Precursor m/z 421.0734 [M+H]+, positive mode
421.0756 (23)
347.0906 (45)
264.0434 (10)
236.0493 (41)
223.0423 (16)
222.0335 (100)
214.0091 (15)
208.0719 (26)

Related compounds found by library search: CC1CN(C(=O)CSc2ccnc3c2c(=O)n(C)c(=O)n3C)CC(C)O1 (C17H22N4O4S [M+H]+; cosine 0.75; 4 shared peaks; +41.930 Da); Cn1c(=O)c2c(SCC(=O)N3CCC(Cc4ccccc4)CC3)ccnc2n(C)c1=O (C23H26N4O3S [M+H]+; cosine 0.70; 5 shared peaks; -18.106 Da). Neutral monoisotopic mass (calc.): 420.0659. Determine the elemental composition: C18H17ClN4O4S. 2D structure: COc1ccc(Cl)cc1NC(=O)CSc1ccnc2c1c(=O)n(C)c(=O)n2C. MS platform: Orbitrap ID-X. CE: NCE 20/30/60 merged.
